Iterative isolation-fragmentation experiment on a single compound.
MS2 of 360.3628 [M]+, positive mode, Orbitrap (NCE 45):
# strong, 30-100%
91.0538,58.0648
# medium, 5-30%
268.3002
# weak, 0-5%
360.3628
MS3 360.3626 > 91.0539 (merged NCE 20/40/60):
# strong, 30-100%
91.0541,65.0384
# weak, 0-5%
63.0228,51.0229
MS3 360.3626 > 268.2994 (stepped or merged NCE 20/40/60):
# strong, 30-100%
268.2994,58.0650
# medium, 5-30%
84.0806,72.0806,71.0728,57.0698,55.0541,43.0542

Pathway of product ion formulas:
C25H46N+ -(C18H39N)-> C7H7+
C25H46N+ -(C7H8)-> C18H38N+
formula	C25H46N+
name	Cetalkonium
smiles	CCCCCCCCCCCCCCCC[N+](C)(C)Cc1ccccc1
